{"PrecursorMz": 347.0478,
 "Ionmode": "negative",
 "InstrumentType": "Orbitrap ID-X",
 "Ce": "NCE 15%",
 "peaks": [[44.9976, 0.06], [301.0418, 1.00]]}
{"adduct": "[M+HCOO]-", "formula": "C12H15ClN2O3S", "precursor_ion": "C13H16ClN2O5S-", "fragments": "301.0418 C12H14ClN2O3S-", "neutral_losses": "CH2O2 (formic acid from the adduct) to 301.0418", "smiles": "CCC(=O)Nc1ccc(Cl)c(N2CCCS2(=O)=O)c1"}
